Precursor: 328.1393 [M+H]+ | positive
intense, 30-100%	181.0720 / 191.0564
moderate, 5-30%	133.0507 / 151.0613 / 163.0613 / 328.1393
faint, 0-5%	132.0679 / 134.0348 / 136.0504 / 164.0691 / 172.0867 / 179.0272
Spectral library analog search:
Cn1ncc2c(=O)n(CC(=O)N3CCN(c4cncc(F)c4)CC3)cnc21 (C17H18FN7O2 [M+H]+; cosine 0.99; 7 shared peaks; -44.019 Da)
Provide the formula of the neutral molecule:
C16H17N5O3
Precursor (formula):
C16H18N5O3+
Formula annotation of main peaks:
191.0564 C8H7N4O2+, 163.0613 C7H7N4O+, 133.0507 C6H5N4+
To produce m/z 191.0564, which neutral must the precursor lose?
C8H11NO
Annotation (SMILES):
CCOc1ccccc1NC(=O)Cn1cnc2c(cnn2C)c1=O
Instrument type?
Orbitrap ID-X
Which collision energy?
stepped or merged NCE 20/30/60
